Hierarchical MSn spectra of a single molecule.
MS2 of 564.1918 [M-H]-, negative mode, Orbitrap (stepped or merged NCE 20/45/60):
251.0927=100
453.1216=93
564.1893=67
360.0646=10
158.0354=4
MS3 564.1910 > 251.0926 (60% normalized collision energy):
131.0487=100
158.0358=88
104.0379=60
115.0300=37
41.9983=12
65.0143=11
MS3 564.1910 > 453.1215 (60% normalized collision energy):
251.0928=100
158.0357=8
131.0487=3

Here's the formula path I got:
C31H27ClN7O2- -(C6H9NO)-> C25H18ClN6O-
Question: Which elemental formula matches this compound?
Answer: C31H28ClN7O2
Question: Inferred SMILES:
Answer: CN(C)CC=CC(=O)Nc1cccc(C(=O)Nc2cccc(Nc3ncc(Cl)c(-c4c[nH]c5ccccc45)n3)c2)c1
Question: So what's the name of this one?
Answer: THZ2
